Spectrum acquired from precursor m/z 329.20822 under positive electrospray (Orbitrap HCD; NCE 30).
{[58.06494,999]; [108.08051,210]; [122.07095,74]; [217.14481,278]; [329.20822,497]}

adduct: [M+H]+
formula: C17H24N6O
fragments: 217.14481 C12H17N4+; 122.07095 C6H8N3+; 108.08051 C7H10N+; 58.06494 C3H8N+
smiles: Cc1ccc(N2CC3CN(Cc4nc(C(C)C)no4)CC3C2)nn1
